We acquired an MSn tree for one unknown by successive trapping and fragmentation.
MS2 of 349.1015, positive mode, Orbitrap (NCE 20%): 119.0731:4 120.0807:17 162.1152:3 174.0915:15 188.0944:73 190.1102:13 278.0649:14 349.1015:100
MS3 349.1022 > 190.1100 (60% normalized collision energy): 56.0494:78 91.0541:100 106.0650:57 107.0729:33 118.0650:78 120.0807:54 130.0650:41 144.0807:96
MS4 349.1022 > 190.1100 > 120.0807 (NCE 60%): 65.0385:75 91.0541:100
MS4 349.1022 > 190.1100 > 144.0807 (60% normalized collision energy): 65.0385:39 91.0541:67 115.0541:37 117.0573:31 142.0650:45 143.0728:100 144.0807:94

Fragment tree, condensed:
C17H18FN2O3S+ -(C6H4FO2S)-> C11H14N2O+ -(C3H4NO)-> C8H10N+
C17H18FN2O3S+ -(C6H4FO2S)-> C11H14N2O+ -(CH4NO)-> C10H10N+
What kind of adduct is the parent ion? [M+H]+
Write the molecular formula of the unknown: C17H17FN2O3S
Q: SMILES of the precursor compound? Cc1ccc(N2CCC(NS(=O)(=O)c3cccc(F)c3)C2=O)cc1
Common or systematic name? 3-FLUORO-N-[1-(4-METHYLPHENYL)-2-OXOPYRROLIDIN-3-YL]BENZENE-1-SULFONAMIDE
